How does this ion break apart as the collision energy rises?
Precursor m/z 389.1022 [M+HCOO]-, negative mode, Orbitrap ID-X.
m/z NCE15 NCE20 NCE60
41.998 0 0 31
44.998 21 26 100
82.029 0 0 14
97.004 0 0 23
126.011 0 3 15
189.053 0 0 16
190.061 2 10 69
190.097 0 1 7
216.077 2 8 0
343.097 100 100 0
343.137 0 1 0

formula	C17H17ClN4O2
smiles	c1cc(Cl)cc(N2CCN(CC(=O)NCc3cccnc3)C2=O)c1
